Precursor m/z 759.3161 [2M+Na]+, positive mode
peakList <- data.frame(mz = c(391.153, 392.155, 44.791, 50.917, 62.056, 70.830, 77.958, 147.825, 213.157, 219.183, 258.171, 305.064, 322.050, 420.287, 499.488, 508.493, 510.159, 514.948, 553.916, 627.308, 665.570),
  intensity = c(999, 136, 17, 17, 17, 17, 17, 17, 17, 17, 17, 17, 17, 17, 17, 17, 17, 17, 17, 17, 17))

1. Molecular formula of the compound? C20H21FN4O2
2. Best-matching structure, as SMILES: O=C(Cn1c(=O)[nH]c2ccccc21)N1CCN(Cc2cccc(F)c2)CC1
3. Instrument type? Bruker timsTOF Pro 2
4. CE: 20 eV
5. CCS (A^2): 271.8
